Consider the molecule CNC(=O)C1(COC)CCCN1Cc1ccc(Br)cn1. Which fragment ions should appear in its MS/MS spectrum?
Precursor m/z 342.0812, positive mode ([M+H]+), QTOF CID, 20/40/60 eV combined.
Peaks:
mz = [283.045, 98.060, 113.084, 342.082, 169.960, 251.018, 310.056, 253.034, 279.013, 142.949, 91.042, 90.034, 80.050, 70.066, 209.992];
intensity = [100, 49, 30, 27, 21, 15, 12, 5, 5, 4, 3, 3, 3, 3, 2];
Collision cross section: 169.9
